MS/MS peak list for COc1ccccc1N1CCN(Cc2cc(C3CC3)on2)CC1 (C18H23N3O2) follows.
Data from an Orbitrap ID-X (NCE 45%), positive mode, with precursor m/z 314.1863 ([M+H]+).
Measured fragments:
strong (>30%): 70.065 162.091 190.110 205.134
medium (5-30%): 150.091
